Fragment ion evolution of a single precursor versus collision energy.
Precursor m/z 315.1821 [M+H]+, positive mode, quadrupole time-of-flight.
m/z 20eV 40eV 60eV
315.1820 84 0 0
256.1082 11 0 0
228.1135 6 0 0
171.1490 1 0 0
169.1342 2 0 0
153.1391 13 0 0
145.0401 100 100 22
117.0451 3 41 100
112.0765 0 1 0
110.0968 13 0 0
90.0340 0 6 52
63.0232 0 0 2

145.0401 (C8H5N2O+) is most intense at low collision energy but is overtaken by 117.0451 (C7H5N2+) at high collision energy.
Question: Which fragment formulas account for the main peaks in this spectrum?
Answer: 256.1082 C14H14N3O2+, 153.1391 C9H17N2+, 145.0401 C8H5N2O+, 117.0451 C7H5N2+, 110.0968 C7H12N+, 90.0340 C6H4N+
Question: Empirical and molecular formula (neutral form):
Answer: C17H22N4O2
Question: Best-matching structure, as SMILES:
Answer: CCCNC(=O)C1CCN(C(=O)c2cccc3[nH]ncc23)CC1
Question: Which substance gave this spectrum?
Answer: 1-(1H-indazole-4-carbonyl)-N-propylpiperidine-4-carboxamide
